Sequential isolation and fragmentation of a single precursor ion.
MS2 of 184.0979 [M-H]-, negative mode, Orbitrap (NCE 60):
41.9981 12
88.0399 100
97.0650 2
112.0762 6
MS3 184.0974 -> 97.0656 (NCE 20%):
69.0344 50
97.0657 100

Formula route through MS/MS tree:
C9H14NO3- -(C3H5NO2)-> C6H9O-
Formula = C9H15NO3
Smiles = CC(NC(=O)C1CCCC1)C(=O)O
